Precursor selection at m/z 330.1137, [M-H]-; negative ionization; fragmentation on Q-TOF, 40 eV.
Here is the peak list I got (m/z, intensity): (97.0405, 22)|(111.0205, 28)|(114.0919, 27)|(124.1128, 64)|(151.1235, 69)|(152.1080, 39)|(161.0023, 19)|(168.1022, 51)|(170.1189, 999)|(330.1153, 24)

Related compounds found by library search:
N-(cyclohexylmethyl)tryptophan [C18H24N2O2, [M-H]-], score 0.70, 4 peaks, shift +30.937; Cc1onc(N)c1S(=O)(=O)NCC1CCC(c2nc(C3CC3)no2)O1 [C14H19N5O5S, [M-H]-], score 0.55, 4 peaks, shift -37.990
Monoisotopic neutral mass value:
331.1202
Empirical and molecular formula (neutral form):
C13H21N3O5S
Formula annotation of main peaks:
170.1189 C9H16NO2-; 168.1022 C9H14NO2-; 124.1128 C8H14N-
What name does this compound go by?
4-{1-[(3-amino-5-methyl-1,2-oxazol-4-yl)sulfonyl]piperidin-2-yl}butanoic acid
Annotation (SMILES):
Cc1onc(N)c1S(=O)(=O)N1CCCCC1CCCC(=O)O
